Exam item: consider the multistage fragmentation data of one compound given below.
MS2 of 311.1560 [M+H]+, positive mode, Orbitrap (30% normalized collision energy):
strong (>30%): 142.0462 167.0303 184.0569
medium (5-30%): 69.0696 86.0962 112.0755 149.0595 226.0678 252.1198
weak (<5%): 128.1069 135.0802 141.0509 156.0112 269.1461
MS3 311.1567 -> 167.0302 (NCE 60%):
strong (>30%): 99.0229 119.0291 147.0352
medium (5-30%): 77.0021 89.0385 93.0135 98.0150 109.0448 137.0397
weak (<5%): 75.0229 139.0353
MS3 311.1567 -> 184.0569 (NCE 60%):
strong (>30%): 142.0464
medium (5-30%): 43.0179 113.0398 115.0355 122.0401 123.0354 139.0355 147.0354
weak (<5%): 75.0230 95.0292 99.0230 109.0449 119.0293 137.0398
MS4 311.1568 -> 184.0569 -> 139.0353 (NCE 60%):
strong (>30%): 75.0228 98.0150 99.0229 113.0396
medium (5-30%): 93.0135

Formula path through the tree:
C16H21F2N2O2+ -(C7H16N2O)-> C9H5F2O+
C16H21F2N2O2+ -(C7H13NO)-> C9H8F2NO+ -(CH3NO)-> C8H5F2+
{"formula": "C16H20F2N2O2", "name": "N-cyclopentyl-3-(2,6-difluorophenyl)-3-acetamidopropanamide", "smiles": "CC(=O)NC(CC(=O)NC1CCCC1)c1c(F)cccc1F"}
